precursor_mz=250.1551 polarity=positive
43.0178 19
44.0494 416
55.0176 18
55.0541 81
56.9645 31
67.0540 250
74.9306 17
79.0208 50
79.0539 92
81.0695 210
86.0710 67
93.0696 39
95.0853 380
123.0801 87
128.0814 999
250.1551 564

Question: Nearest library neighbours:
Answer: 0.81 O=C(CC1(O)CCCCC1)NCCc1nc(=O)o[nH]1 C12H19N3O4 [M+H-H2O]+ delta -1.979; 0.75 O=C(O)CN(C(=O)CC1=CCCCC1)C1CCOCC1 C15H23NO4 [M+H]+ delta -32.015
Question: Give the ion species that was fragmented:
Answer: [M+H-H2O]+
Question: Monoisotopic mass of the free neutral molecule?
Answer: 267.1583
Question: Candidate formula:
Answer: C13H21N3O3
Question: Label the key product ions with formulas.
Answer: 128.0814 C5H10N3O+, 95.0853 C7H11+, 44.0494 C2H6N+
Question: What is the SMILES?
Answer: Cc1nc(CN(C)C(=O)CC2CCCCC2O)no1
Question: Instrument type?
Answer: Orbitrap ID-X, MSn scans merged into one pseudo-MS2
Question: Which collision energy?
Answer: NCE 20/30/40/60 merged
